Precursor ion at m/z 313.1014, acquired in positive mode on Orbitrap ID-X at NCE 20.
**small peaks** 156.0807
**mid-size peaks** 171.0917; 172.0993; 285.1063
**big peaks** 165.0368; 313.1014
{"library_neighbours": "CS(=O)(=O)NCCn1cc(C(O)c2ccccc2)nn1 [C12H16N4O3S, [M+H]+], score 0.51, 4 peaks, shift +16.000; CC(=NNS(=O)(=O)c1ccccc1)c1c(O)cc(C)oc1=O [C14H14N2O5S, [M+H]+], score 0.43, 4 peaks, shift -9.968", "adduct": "[M+H]+", "neutral_mass": "312.0932", "candidate_formulas": "C8H16F4N2O6 (-1.0 ppm), C17H13F5 (+1.2 ppm), C11H15F3N2O5 (+2.6 ppm), C17H16N2O2S (+2.8 ppm), C14H20ClF3S (+4.8 ppm); 27 CHNOPSFCl formulas within 5 ppm", "formula": "C17H16N2O2S", "precursor_ion": "C17H17N2O2S+", "smiles": "c1cc(C(=O)N2CC(=O)Nc3ccccc32)ccc1SCC"}
